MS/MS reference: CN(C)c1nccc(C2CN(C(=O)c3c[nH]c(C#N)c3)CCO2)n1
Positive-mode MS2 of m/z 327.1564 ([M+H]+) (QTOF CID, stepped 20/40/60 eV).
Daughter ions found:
S (over 30%): m/z 119.025 [C6H3N2O+],162.067 [C8H8N3O+],166.098 [C8H12N3O+],327.157 [C16H19N6O2+]
M (5 to 30%): m/z 91.030 [C5H3N2+],124.087 [C6H10N3+],138.103 [C7H12N3+],209.140 [C10H17N4O+]
CCS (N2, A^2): 184.7
